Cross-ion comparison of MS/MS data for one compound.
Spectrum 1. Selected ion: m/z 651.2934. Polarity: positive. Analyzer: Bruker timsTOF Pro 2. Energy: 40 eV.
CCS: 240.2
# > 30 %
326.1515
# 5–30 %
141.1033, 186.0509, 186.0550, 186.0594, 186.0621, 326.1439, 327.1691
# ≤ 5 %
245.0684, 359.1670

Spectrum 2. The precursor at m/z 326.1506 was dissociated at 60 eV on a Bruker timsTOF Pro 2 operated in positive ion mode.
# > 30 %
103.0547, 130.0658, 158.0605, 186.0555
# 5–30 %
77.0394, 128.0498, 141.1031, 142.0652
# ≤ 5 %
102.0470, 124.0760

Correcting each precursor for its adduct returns 325.1431 from 651.2934 as [2M+H]+; 325.1433 from 326.1506 as [M+H]+.
From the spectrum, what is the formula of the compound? C18H19N3O3
Peak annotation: from the [2M+H]+ precursor, 326.1515 C18H20N3O3+, 186.0550 C11H8NO2+, 141.1033 C7H13N2O+
Structure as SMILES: Cc1cccc2c(O)c(C(=O)N3CCCC4C(=O)NCC43)cnc12
Name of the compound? (4aR,7aS)-1-(4-hydroxy-8-methylquinoline-3-carbonyl)-octahydro-1H-pyrrolo[3,4-b]pyridin-5-one
